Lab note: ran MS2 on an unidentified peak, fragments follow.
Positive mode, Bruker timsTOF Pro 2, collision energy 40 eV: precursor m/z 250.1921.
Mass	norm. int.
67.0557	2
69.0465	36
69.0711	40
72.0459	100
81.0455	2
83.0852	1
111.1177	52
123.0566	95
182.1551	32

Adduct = [M+H]+
Formula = C14H23N3O
Groups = amide; pyrazole
Smiles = CC1CCCC(NC(=O)CCn2cccn2)C1C
